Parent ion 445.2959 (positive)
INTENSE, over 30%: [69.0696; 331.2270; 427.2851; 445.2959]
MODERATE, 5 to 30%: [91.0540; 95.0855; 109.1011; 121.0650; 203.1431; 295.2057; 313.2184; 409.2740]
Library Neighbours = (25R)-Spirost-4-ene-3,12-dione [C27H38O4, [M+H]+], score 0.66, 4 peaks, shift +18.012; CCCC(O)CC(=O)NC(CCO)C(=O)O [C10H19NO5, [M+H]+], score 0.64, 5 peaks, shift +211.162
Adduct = [M+H]+
Neutral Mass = 444.2876
Formula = C27H40O5
Fragments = 427.2851 C27H39O4+; 409.2740 C27H37O3+; 331.2270 C21H31O3+; 295.2057 C21H27O+; 203.1431 C14H19O+; 109.1011 C8H13+; 95.0855 C7H11+; 69.0696 C5H9+
Neutral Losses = H2O (water) to 427.2851, H4O2 (two waters) to 409.2740
Np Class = Terpenoids; Steroids
Name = 9(11)-Dehydromanogenin
Smiles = CC1CCC2(OC1)OC1CC3C4CCC5CC(O)C(O)CC5(C)C4=CC(=O)C3(C)C1C2C
Reported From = Agave vivipara, Agave cantala
Instrument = Orbitrap ID-X
Collision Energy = stepped or merged NCE 20/30/60
